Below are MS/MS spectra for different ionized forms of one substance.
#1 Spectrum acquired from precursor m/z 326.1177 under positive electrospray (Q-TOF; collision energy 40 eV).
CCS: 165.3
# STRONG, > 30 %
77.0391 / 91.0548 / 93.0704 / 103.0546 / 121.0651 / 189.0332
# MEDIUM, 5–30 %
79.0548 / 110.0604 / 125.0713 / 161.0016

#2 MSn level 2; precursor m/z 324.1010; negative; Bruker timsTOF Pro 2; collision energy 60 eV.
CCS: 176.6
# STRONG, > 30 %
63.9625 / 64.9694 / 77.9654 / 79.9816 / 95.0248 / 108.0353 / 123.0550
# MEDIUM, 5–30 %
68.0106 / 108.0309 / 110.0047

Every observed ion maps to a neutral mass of 325.1104 from 326.1177 as [M+H]+, 325.1083 from 324.1010 as [M-H]-.
1. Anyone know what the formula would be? C14H19N3O4S
2. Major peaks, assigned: from the [M-H]- precursor, 123.0550 C6H7N2O-, 95.0248 C4H3N2O-, 77.9654 NO2S-, 64.9694 HO2S-, 63.9625 O2S-
3. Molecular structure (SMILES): CCc1cc(CNS(=O)(=O)N2CCCC2c2ccco2)on1
